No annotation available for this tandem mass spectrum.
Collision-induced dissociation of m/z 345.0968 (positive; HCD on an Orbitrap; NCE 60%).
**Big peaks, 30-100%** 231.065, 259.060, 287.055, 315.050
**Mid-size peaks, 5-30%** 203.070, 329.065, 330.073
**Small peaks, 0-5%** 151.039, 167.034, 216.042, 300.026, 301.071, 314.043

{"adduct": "[M+H]+", "formula": "C18H16O7", "class": "Flavonoids", "np_class": "Shikimates and Phenylpropanoids / Flavonoids", "groups": "phenol; methoxy; benzene ring", "smiles": "COc1cc(O)c2c(=O)c(OC)c(-c3ccc(OC)c(O)c3)oc2c1", "name": "Ayanin"}
